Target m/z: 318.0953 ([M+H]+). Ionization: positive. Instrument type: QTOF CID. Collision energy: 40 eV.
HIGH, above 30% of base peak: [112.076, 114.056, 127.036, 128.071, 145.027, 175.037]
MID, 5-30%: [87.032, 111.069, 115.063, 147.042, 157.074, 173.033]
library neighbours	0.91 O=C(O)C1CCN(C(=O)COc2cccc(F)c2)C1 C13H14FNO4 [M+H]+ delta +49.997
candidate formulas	C12H17ClFN5S (+0.9 ppm), C14H14F3NO4 (+1.7 ppm), C17H16FNO2S (-1.7 ppm), C12H19F4NS2 (-4.7 ppm), C12H22ClF2NS2 (+9.5 ppm); 60 CHNOPSFCl formulas within 10 ppm
formula	C14H14F3NO4
fragments	175.037 C8H6F3O+, 147.042 C7H6F3+, 145.027 C7H4F3+, 128.071 C6H10NO2+, 115.063 C5H9NO2+, 114.056 C5H8NO2+, 112.076 C6H10NO+, 87.032 C3H5NO2+
smiles	O=C(O)C1CCN(C(=O)COc2cccc(C(F)(F)F)c2)C1
